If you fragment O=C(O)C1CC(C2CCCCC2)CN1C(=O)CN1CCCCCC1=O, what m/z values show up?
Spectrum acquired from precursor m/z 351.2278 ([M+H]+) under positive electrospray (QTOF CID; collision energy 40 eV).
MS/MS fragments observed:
strong (>30%): 98.097 [C6H12N+] 126.092 [C7H12NO+] 154.087 [C8H12NO2+]
